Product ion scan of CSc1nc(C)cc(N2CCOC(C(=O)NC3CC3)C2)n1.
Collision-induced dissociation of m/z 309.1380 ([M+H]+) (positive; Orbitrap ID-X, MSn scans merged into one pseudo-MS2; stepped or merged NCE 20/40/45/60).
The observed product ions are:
• 55.029 [10%]
• 66.034 [11%]
• 74.006 [14%]
• 79.029 [9%]
• 139.032 [18%]
• 148.087 [12%]
• 168.059 [63%]
• 182.075 [31%]
• 196.054 [18%]
• 196.090 [14%]
• 224.085 [100%]
• 309.138 [40%]
